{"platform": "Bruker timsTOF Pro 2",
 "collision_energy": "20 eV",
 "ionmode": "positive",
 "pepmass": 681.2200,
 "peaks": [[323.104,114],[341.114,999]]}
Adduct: [2M+H]+
Formula: C18H16N2O5
Fragments: 341.114 C18H17N2O5+, 323.104 C18H15N2O4+
Smiles: O=C1COc2ccc(C(=O)NCCc3cccc(C(=O)O)c3)cc2N1
